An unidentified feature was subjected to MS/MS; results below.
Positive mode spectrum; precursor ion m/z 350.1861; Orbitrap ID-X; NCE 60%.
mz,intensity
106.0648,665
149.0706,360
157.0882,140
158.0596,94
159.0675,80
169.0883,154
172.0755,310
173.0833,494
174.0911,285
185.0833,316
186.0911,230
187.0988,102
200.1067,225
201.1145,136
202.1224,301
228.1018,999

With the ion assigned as [M+H]+, the free molecule has mass 350.1861 - 1.0073 = 349.1788.
The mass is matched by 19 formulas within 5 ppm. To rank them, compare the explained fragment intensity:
C21H23N3O2 -0.6 ppm, 100%
C18H24FN3O3 -3.9 ppm, 100%
C11H21F2N9O2 +0.6 ppm, 88%
C12H25FN7O2P -0.9 ppm, 81%
Rather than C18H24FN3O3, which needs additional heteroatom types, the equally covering C21H23N3O2 is selected (-0.6 ppm, RDBE 12).
Breaking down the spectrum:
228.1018 C14H14NO2+, loss of C7H10N2
202.1224 C13H16NO+, loss of C8H8N2O
186.0911 C12H12NO+, loss of C9H12N2O
185.0833 C12H11NO+, loss of C9H13N2O
174.0911 C11H12NO+, loss of C10H12N2O
173.0833 C11H11NO+, loss of C10H13N2O
172.0755 C11H10NO+, loss of C10H14N2O
149.0706 C8H9N2O+, loss of C13H15NO
106.0648 C7H8N+, loss of C14H16N2O2
The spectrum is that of 1-ETHYL-4-(4-METHOXYPHENYL)-N-[1-(PYRIDIN-3-YL)ETHYL]-1H-PYRROLE-2-CARBOXAMIDE, C21H23N3O2, SMILES CCn1cc(-c2ccc(OC)cc2)cc1C(=O)NC(C)c1cccnc1.
